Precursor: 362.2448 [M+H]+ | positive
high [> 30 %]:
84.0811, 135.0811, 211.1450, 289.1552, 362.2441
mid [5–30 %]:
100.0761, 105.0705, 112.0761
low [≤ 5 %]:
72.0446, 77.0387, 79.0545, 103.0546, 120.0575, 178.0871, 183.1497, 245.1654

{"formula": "C20H31N3O3", "fragments": "289.1552 C16H21N2O3+; 211.1450 C11H19N2O2+; 135.0811 C9H11O+; 112.0761 C6H10NO+; 84.0811 C5H10N+", "diagnostic_ions": "84.0811 = tetrahydropyridinium (piperidine type)", "smiles": "CCN(CC)C(=O)N1CCCC(C(=O)NCCc2ccccc2OC)C1", "instrument": "Bruker timsTOF Pro 2", "collision_energy": "20/40/60 eV combined", "ccs": "188.4"}
